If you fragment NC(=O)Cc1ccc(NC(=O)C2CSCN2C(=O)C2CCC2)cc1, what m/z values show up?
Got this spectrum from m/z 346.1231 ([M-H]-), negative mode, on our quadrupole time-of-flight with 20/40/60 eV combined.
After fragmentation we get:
* 84.976 | 245
* 110.025 | 109
* 124.077 | 186
* 138.056 | 79
* 149.072 | 589
* 150.056 | 75
* 218.094 | 514
* 231.114 | 149
* 235.055 | 503
* 264.082 | 395
* 346.123 | 999
CCS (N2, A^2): 188.5
